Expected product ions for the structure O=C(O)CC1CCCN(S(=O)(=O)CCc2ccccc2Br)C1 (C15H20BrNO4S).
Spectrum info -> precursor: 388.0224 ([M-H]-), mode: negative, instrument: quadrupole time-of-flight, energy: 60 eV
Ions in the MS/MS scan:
{"mz_values": [63.9632, 64.9714, 78.9185, 83.0133, 84.0212, 110.0620, 112.0741, 124.0749, 140.0705, 142.0873, 143.0954],
 "intensity_values": [8, 12, 38, 19, 16, 6, 6, 19, 7, 100, 5],
 "assignment": ["O2S-", "HO2S-", "Br-", "C4H3O2-", "C4H4O2-", "C6H8NO-", "", "C7H10NO-", "C7H10NO2-", "C7H12NO2-", "C7H13NO2-"]}
